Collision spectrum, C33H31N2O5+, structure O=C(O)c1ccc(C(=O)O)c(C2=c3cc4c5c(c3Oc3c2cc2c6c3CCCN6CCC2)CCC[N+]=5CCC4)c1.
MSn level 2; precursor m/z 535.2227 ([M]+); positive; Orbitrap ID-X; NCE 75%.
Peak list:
tall, 30-100%: 70.065 [C4H8N+]	507.192 [C31H27N2O5+]	535.225 [C33H31N2O5+]
medium, 5-30%: 130.065 [C9H8N+]
